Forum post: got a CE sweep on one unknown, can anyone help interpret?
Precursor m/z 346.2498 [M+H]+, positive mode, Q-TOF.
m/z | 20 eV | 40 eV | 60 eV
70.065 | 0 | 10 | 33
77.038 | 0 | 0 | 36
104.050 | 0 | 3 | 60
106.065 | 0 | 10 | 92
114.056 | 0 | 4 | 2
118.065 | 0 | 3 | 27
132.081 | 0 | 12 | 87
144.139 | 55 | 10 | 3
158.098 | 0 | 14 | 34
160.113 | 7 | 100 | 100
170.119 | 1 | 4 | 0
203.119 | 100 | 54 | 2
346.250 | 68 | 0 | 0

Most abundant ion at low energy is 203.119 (C12H15N2O+); at high energy it is 160.113 (C11H14N+).
Major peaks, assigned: 203.119 C12H15N2O+; 160.113 C11H14N+; 158.098 C11H12N+; 144.139 C8H18NO+; 132.081 C9H10N+; 118.065 C8H8N+; 106.065 C7H8N+; 104.050 C7H6N+
Provide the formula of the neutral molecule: C20H31N3O2
Structure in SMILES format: CC(C)COC1CCN(C(=O)NC2CCN(c3ccccc3)CC2)C1
